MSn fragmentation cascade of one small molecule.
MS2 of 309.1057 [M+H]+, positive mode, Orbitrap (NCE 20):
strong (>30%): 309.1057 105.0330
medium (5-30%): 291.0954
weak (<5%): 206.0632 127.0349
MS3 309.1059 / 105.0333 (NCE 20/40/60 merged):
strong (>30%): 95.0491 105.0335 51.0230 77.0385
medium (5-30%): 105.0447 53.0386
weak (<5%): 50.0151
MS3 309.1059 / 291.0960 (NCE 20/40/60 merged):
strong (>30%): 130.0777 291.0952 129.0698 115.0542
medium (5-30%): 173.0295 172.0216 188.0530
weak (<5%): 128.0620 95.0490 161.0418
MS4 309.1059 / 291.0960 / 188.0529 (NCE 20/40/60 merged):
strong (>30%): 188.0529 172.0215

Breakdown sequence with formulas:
C18H17N2OS+, minus C11H12N2S gives C7H5O+
C18H17N2OS+, minus H2O gives C18H15N2S+, minus C7H5N gives C11H10NS+
formula: C18H16N2OS
name: INH1
smiles: Cc1ccc(-c2csc(NC(=O)c3ccccc3)n2)c(C)c1
